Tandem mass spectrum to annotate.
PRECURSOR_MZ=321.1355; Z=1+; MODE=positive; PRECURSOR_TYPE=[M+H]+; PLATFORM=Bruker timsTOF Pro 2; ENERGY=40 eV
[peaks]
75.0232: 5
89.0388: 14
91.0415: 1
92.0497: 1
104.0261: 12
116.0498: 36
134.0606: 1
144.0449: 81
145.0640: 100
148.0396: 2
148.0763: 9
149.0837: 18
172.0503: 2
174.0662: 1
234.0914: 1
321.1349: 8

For [M+H]+ the neutral molecule weighs 321.1355 - 1.0073 = 320.1282.
formula_candidates=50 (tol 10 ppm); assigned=C18H16N4O2; error=+2.8 ppm; rdbe=13
Fragment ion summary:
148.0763 C9H10NO+, loss of C9H7N3O
145.0640 C10H9O+, loss of C8H8N4O
144.0449 C9H6NO+, loss of C9H11N3O
116.0498 C8H6N+, loss of C10H11N3O2
89.0388 C7H5+, loss of C11H12N4O2
75.0232 C6H3+, loss of C12H14N4O2
Pretty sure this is O=C(c1ccc(-n2ccnn2)cc1)N1CCCc2cccc(O)c21 - formula checks out as C18H16N4O2.
